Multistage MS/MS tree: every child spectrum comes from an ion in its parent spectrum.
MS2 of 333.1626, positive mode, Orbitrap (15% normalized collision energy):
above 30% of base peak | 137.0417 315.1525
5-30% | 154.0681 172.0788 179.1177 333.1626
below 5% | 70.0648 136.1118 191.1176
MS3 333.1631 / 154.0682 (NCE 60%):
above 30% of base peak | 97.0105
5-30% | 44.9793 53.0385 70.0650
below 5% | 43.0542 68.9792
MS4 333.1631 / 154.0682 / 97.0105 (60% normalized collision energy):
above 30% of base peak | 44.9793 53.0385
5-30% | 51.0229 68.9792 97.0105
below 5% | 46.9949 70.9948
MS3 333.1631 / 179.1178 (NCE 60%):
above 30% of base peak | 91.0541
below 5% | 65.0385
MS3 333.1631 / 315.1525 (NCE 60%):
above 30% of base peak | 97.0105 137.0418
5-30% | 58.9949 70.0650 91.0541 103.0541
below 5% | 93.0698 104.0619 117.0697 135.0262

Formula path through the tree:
C18H25N2O2S+, minus C10H13NO2 gives C8H12NS+, minus C3H7N gives C5H5S+
C18H25N2O2S+, minus C8H10OS gives C10H15N2O+
C18H25N2O2S+, minus H2O gives C18H23N2OS+
1. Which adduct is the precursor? [M+H]+
2. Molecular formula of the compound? C18H24N2O2S
3. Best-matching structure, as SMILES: CC(O)(CNC(=O)NCCCc1ccccc1)Cc1ccsc1
4. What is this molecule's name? 3-{2-hydroxy-2-[(thiophen-3-yl)methyl]propyl}-1-(3-phenylpropyl)urea
